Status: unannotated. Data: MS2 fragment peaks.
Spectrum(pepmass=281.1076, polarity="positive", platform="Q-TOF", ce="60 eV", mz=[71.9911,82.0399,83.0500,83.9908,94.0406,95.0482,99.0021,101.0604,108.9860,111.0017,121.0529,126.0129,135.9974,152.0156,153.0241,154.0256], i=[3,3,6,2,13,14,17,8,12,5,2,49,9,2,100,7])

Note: [M+H]+ assumed; M = 281.1076 - 1.0073 = 280.1003 Da.
Only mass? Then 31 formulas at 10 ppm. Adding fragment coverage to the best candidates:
C12H16N4O2S +3.3 ppm, 97%
C11H18ClFN2O3 +4.7 ppm, 97%
C10H18FN2O4P +5.4 ppm, 97%
Tie-break: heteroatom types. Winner C12H16N4O2S (+3.3 ppm, RDBE 7); runner-up C11H18ClFN2O3 needs more element kinds.
Taking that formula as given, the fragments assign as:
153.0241 C5H5N4S+, loss of C7H12O2
135.9974 C5H2N3S+, loss of C7H15NO2
101.0604 C5H9O2+, loss of C7H8N4S
95.0482 C6H7O+, loss of C6H10N4OS
83.0500 C5H7O+, loss of C7H10N4OS
Compound: n1cnc2nc(SC(C)CCC(=O)OCC)[nH]c2c1; Formula: C12H16N4O2S
